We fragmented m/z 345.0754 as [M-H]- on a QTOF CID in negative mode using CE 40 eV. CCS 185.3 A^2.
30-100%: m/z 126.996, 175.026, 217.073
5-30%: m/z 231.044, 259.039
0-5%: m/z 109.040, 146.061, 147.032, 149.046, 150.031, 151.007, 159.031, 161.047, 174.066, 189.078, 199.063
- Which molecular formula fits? C16H15ClN4O3
- Structure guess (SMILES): CC(C)(Oc1ccc(Cl)cc1)C(=O)Nc1nnc(-c2ccoc2)[nH]1
